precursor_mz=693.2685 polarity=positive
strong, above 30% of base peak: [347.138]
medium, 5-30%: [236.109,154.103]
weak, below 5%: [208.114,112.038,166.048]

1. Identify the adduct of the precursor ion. [2M+H]+
2. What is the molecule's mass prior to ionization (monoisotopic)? 346.1304
3. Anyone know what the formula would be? C16H18F4N2O2
4. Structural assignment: O=C(NCCCc1cccc(F)c1)C1CC(=O)N(CC(F)(F)F)C1
5. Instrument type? Bruker timsTOF Pro 2
6. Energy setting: 40 eV
7. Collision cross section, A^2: 241.4
